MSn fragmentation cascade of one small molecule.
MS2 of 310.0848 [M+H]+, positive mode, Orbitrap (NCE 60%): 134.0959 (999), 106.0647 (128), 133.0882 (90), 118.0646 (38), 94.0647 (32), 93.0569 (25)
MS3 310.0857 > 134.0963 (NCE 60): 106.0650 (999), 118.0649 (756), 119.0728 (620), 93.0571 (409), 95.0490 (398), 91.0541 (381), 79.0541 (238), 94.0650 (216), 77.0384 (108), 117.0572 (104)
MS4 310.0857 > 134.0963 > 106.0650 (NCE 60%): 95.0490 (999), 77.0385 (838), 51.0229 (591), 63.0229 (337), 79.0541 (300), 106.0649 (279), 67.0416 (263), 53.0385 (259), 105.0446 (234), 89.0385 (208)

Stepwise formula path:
C13H16N3O4S+ -(C4H4N2O4S)-> C9H12N+ -(C2H4)-> C7H8N+
Question: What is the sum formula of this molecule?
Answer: C13H15N3O4S
Question: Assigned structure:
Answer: CC(C)(C(=O)O)c1ccc(NS(=O)(=O)c2cnc[nH]2)cc1
